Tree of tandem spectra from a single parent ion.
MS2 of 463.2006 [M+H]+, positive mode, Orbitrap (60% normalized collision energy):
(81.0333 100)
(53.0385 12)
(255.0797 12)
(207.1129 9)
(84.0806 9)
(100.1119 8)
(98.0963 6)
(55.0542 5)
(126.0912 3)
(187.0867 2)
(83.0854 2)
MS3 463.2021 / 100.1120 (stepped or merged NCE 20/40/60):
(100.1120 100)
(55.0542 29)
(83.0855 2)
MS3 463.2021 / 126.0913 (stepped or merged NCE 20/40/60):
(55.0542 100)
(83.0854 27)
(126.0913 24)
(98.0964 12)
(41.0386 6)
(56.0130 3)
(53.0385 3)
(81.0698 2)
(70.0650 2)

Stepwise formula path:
C22H31N4O5S+, minus C16H17N3O5S gives C6H14N+
C22H31N4O5S+, minus C15H19N3O4S gives C7H12NO+
formula	C22H30N4O5S
smiles	O=S(=O)(c1c[nH]c(C(=O)N2CCCCCC2)c1)N1CCCC(C(=O)NCc2ccco2)C1
name	1-{[5-(AZEPANE-1-CARBONYL)-1H-PYRROL-3-YL]SULFONYL}-N-[(FURAN-2-YL)METHYL]PIPERIDINE-3-CARBOXAMIDE
